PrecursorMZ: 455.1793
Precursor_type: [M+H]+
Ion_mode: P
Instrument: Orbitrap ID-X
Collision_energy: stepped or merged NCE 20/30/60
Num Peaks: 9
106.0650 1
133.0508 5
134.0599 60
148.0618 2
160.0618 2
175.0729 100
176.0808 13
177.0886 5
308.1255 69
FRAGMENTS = 308.1255 C15H14N7O+, 177.0886 C7H9N6+, 175.0729 C7H7N6+, 134.0599 C8H8NO+
FORMULA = C20H22N8O5
RDBE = 14
CLASS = Amino acids, peptides, and analogues
GROUPS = carboxylic acid; amide; aniline nitrogen; benzene ring; pyrimidine
SMILES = CN(Cc1cnc2nc(N)nc(N)c2n1)c1ccc(C(=O)NC(CCC(=O)O)C(=O)O)cc1
NAME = methotrexate
